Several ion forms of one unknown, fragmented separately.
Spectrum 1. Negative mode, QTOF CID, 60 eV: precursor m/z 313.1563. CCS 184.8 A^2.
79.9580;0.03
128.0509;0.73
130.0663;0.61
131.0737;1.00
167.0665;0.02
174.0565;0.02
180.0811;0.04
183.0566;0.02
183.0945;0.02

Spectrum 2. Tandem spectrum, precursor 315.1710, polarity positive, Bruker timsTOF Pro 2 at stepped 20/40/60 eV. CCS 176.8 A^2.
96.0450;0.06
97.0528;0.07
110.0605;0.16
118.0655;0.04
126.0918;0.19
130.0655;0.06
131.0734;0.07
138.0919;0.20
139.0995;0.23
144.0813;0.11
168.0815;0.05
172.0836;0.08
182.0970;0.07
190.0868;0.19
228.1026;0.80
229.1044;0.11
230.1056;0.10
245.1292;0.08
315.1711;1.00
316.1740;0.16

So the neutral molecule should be 314.1636 from 313.1563 as [M-H]-; 314.1637 from 315.1710 as [M+H]+.
Question: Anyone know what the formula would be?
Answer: C18H22N2O3
Question: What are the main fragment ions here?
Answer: from the [M+H]+ precursor, 190.0868 C11H12NO2+; 139.0995 C8H13NO+; 138.0919 C8H12NO+; 126.0918 C7H12NO+; 110.0605 C6H8NO+
Question: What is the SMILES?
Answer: CCCc1nc(C)c(CN2CCCc3c(C(=O)O)cccc32)o1
